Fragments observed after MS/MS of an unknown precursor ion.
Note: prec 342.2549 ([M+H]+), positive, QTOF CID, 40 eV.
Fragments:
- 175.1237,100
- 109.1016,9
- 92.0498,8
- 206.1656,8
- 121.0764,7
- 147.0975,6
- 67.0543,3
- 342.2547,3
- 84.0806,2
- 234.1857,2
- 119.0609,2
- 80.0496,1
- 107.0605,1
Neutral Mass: 341.2467
Formula: C21H31N3O
Rdbe: 8
Smiles: CN(C(=O)CC1CC2CCC1C2)C1CCN(Cc2ccncc2)CC1
